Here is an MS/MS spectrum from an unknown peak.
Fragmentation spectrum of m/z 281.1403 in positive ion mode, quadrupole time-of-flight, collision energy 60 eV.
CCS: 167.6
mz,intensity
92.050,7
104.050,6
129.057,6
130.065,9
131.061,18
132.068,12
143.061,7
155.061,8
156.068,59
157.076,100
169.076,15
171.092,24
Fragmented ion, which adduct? [M+H]+. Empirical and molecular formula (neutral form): C16H16N4O. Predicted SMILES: c1ccc2c(c1)nc(C1CC1)n2Cc1nc(C2CC2)no1.
